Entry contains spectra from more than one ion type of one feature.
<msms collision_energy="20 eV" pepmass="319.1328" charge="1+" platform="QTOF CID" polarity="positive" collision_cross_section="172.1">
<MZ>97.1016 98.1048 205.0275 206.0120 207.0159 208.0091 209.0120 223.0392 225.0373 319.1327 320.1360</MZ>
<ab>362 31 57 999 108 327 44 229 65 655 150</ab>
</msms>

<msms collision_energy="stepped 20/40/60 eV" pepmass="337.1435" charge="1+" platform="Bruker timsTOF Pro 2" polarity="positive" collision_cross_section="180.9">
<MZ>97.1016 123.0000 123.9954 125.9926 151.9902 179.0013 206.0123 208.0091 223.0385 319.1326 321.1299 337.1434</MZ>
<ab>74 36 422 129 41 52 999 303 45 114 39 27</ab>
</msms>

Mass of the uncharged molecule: 336.1361 from 319.1328 as [M+H-H2O]+, 336.1362 from 337.1435 as [M+H]+.
FORMULA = C16H21ClN4O2
FRAGMENTS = from the [M+H-H2O]+ precursor, 223.0392 C9H8ClN4O+, 206.0120 C9H5ClN3O+, 205.0275 C9H6ClN4+, 97.1016 C7H13+
SMILES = C(=O)(NC(CC)C(O)C(C)C)c1cc(Cl)ccc1-n1cncn1
